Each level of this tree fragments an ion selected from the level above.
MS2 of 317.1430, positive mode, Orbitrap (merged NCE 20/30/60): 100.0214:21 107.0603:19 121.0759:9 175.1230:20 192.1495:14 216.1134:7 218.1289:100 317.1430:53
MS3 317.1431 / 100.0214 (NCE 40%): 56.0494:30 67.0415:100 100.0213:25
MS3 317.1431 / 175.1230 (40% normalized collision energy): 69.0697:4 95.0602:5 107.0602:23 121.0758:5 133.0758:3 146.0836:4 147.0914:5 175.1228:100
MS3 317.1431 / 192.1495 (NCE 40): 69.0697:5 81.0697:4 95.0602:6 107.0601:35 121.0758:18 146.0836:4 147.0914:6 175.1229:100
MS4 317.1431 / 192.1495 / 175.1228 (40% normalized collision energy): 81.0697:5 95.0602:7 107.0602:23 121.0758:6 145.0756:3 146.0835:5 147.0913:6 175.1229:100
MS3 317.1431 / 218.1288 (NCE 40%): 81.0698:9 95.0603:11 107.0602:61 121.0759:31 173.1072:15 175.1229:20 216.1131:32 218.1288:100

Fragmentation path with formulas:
C16H21N4OS+, minus C12H15N3O gives C4H6NS+
C16H21N4OS+, minus C5H6N2OS gives C11H15N2+
C16H21N4OS+, minus C5H3NOS gives C11H18N3+, minus H3N gives C11H15N2+
C16H21N4OS+, minus C4H5NS gives C12H16N3O+
{"adduct": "[M+H]+", "formula": "C16H20N4OS", "smiles": "O=C(NCC1CCN(c2ccccn2)CC1)Nc1cccs1"}
